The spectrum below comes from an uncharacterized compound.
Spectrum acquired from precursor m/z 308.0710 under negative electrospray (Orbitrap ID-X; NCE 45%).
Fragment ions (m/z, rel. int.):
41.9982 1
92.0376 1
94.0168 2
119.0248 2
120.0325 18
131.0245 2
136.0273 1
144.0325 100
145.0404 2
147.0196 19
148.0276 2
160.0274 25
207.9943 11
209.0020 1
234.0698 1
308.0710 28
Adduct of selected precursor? [M-H]-
Peak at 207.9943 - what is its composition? C8H4N2O3S-
MolecularFormula: C13H15N3O4S
SMILES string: O=c1cnc2cc(S(=O)(=O)N3CCCC(O)C3)ccc2[nH]1
